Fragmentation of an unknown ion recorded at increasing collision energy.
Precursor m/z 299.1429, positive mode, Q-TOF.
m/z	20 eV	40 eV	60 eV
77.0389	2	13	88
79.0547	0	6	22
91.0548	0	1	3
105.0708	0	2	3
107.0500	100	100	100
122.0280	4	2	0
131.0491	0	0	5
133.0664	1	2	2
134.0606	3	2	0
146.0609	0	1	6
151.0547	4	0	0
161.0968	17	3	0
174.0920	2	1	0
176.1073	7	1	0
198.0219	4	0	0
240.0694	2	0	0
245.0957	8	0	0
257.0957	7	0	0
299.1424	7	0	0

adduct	[M+H]+
formula	C14H22N2O3S
smiles	CCN(C)S(=O)(=O)N(Cc1cccc(O)c1)CC1CC1
